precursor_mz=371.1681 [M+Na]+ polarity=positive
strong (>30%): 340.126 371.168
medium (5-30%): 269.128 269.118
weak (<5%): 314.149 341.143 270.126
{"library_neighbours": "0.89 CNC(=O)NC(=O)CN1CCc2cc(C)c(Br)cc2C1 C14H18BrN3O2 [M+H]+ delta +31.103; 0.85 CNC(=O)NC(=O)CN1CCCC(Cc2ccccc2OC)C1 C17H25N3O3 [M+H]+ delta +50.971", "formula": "C17H24N4O4", "fragments": "340.126 C16H19N3NaO4+; 314.149 C17H20N3O3+", "smiles": "CNC(=O)NC(=O)CNc1cccc(C(=O)N2CCC(CO)CC2)c1", "instrument": "Bruker timsTOF Pro 2", "collision_energy": "20 eV", "ccs": "190.4"}
